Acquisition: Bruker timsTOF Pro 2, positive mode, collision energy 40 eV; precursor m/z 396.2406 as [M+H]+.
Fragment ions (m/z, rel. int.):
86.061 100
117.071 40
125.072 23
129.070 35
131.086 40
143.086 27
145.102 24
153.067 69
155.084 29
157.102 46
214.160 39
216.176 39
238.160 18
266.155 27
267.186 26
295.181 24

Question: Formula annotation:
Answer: C22H29N5O2
Question: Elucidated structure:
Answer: c12ccccc1C1(CCCC2)CCCN(C(=O)c2cn(CC(=O)N(C)C)nn2)C1
